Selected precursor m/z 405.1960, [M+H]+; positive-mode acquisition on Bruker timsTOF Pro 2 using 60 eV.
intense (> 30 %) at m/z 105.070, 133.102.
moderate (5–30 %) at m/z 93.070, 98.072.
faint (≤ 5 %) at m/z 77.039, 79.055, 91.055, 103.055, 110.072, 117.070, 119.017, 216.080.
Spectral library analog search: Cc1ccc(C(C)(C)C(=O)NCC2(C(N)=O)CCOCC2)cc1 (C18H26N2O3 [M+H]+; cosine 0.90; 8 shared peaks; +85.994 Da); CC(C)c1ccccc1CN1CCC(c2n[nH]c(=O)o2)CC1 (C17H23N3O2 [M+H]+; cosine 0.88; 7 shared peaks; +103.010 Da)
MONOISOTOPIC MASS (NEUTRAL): 404.1882
Possible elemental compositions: C13H28N10OS2 (-0.4 ppm), C20H28N4O3S (+1.3 ppm), C23H30FO3P (-7.3 ppm), C17H29F5N2OS (-8.3 ppm); 112 CHNOPSFCl formulas within 10 ppm
Deduce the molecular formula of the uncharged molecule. C20H28N4O3S
Assign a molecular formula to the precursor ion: C20H29N4O3S+
DBE: 9
Enter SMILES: C1(n2nc(C)cc2NC(=O)CNC(C)(C)c2cccc(C)c2)CCS(=O)(=O)C1
